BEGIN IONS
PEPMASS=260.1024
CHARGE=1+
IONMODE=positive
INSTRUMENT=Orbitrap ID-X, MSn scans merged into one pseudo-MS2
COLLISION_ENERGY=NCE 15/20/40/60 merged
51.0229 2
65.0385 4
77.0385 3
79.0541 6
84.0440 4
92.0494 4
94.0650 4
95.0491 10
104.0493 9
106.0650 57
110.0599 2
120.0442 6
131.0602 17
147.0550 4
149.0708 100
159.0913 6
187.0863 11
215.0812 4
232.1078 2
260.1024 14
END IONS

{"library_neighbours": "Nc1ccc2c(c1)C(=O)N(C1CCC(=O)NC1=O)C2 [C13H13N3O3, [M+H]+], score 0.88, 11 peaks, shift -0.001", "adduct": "[M+H]+", "candidate_formulas": "C10H17ClF3NO (+0.2 ppm), C11H15F2N3S (-1.4 ppm), C13H13N3O3 (-2.2 ppm); 8 CHNOPSFCl formulas within 5 ppm", "formula": "C13H13N3O3", "smiles": "Nc1cccc2c1CN(C1CCC(=O)NC1=O)C2=O", "name": "Lenalidomide"}
